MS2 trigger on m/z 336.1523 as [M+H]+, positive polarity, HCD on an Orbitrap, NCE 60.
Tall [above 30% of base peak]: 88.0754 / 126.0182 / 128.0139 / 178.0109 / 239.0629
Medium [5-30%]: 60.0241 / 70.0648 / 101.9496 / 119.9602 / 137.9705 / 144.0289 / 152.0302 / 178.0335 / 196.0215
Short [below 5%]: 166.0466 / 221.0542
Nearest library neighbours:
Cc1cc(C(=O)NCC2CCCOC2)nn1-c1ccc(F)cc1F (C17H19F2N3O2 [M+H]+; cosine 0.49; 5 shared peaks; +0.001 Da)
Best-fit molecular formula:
C14H20F3N3O3
Main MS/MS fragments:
239.0629 C11H9F2N2O2+; 178.0109 C6H3F3NO2+; 88.0754 C4H10NO+; 70.0648 C4H8N+
Give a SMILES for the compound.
Cc1noc(C(F)(F)F)c1C(=O)NCC(C)(C)N1CCOCC1
